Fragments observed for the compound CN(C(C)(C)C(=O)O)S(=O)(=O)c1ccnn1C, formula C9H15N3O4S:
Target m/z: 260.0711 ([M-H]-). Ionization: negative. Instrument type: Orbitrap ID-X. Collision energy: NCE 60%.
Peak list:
52.019 2 C3H2N-
54.034 79 C3H4N-
63.962 18 O2S-
64.970 100 HO2S-
81.045 75 C4H5N2-
91.981 8 CH2NO2S-
95.048 11
110.072 8
125.035 4
145.007 3 C4H5N2O2S-
174.034 33 C5H8N3O2S-
